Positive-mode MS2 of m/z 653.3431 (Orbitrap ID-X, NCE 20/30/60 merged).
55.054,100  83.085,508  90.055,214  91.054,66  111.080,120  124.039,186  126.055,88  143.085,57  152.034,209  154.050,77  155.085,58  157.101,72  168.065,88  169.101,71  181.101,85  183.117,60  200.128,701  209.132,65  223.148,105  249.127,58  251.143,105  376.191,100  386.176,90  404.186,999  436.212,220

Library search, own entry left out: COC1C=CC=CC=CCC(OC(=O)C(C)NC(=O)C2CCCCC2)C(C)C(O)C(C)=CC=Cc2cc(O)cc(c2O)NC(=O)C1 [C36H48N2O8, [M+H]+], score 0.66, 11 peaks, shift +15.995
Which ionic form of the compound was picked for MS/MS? [M+H]+
What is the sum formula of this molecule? C36H48N2O9
What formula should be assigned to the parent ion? C36H49N2O9+
Annotate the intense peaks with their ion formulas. 436.212 C26H30NO5+; 404.186 C25H26NO4+; 376.191 C24H26NO3+; 200.128 C10H18NO3+; 124.039 C6H6NO2+; 111.080 C7H11O+; 90.055 C3H8NO2+; 83.085 C6H11+
Number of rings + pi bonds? 14
Which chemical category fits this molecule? Organic acids and derivatives > Carboxylic acids and derivatives
Predicted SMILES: COC1C=CC=CC=CCC(OC(=O)C(C)NC(=O)C2CCCCC2)C(C)C(O)C(C)=CCCC2=C(O)C(=O)C=C(NC(=O)C1)C2=O
Can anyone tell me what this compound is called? Hydroxymycotrienin A
